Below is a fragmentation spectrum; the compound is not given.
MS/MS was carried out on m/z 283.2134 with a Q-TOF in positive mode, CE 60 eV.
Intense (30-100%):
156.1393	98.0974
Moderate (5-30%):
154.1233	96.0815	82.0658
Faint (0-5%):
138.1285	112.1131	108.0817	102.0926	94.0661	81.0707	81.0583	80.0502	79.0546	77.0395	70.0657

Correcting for [M+H]+, the parent compound comes out at 283.2134 - 1.0073 = 282.2061 Da.
The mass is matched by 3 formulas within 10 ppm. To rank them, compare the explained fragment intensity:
C14H26N4O2 +1.9 ppm, 100%
C11H27FN4O3 -2.1 ppm, 4%
C9H27ClN8 +5.0 ppm, 2%
Best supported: C14H26N4O2, mass error +1.9 ppm, RDBE 4.
Fragment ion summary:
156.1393 C9H18NO+, loss of C5H9N3O
154.1233 C9H16NO+, loss of C5H11N3O
98.0974 C6H12N+, loss of C8H15N3O2
96.0815 C6H10N+, loss of C8H17N3O2
82.0658 C5H8N+, loss of C9H19N3O2
Substructure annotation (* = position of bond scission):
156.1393 *CC1CCN(CC(C)O)CC1
154.1233 *CC1CCN(CC(C)O)CC1
82.0658 *C1CCN(*)CC1
Formula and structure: C14H26N4O2; Cc1nc(CN(C)CC2CCN(CC(C)O)CC2)no1
